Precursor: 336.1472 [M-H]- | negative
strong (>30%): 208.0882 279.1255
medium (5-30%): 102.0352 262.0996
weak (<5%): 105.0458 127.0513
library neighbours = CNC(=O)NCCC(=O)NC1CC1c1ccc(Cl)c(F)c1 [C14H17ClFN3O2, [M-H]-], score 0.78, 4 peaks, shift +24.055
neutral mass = 337.1539
formula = C18H19N5O2
fragments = 279.1255 C16H15N4O-, 262.0996 C16H12N3O-, 208.0882 C13H10N3-, 102.0352 C7H4N-
smiles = CNC(=O)NCCC(=O)Nc1ccc(-n2ncc3ccccc32)cc1
instrument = Bruker timsTOF Pro 2
collision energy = 20/40/60 eV combined
ccs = 190.5
